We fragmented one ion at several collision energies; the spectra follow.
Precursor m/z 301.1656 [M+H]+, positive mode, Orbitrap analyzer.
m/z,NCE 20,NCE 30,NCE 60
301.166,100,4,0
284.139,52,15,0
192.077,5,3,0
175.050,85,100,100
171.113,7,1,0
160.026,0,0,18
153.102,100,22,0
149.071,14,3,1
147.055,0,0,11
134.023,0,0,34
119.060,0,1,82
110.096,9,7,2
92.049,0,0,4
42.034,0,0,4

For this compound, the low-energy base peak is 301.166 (C16H21N4O2+) and the high-energy base peak is 175.050 (C9H7N2O2+).
Main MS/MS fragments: 284.139 C16H18N3O2+, 175.050 C9H7N2O2+, 160.026 C8H4N2O2+, 153.102 C8H13N2O+, 149.071 C8H9N2O+, 147.055 C8H7N2O+, 134.023 C7H4NO2+, 119.060 C7H7N2+. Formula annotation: C16H20N4O2. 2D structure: Cn1cc(-c2ccoc2C(=O)N2CC3CCCC3(N)C2)cn1. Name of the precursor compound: 2-[3-(1-methyl-1H-pyrazol-4-yl)furan-2-carbonyl]-octahydrocyclopenta[c]pyrrol-3a-amine.
